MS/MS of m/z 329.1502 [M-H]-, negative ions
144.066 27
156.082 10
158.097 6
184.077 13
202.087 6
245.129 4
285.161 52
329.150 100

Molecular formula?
C18H22N2O4
Q: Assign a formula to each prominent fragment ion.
285.161 C17H21N2O2-; 245.129 C14H17N2O2-; 184.077 C12H10NO-; 158.097 C11H12N-; 156.082 C11H10N-; 144.066 C6H10NO3-
What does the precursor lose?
CO2 (carbon dioxide) to 285.161
Which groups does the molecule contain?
carboxylic acid; amide; benzene ring; indole; morpholine
What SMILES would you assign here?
c1cc(CC)c2[nH]cc(CC(=O)N3CCOC(CC(=O)O)C3)c2c1
Common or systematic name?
2-{4-[2-(7-ethyl-1H-indol-3-yl)acetyl]morpholin-2-yl}acetic acid
MS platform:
Bruker timsTOF Pro 2
Energy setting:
stepped 20/40/60 eV
CCS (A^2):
181.9
